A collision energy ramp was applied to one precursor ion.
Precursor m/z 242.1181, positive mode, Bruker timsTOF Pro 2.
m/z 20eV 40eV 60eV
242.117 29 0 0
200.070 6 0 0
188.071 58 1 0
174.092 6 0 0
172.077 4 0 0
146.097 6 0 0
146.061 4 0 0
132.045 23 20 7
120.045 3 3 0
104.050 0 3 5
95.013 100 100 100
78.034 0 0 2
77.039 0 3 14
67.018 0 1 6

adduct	[M+H]+
formula	C15H15NO2
smiles	C=CCCc1ccccc1NC(=O)c1ccoc1
